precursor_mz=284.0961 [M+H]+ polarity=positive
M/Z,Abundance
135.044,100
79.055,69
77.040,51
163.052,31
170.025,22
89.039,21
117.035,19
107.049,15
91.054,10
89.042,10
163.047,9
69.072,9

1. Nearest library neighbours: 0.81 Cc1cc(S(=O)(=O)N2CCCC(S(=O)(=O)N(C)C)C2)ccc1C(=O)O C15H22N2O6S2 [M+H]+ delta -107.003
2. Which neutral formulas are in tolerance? C14H13N5S (-1.2 ppm), C13H17NO4S (+3.5 ppm), C14H10FN5O (+6.7 ppm); 25 CHNOPSFCl formulas within 10 ppm
3. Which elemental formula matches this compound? C13H17NO4S
4. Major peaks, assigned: 135.044 C8H7O2+; 107.049 C7H7O+; 89.039 C7H5+; 79.055 C6H7+; 77.040 C6H5+
5. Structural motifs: carboxylic acid; sulfonamide; benzene ring
6. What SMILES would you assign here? C=CCC(C)NS(=O)(=O)c1cccc(CC(=O)O)c1
7. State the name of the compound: 2-{3-[(pent-4-en-2-yl)sulfamoyl]phenyl}acetic acid
8. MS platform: Bruker timsTOF Pro 2
9. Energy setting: 40 eV
10. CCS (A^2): 224.4
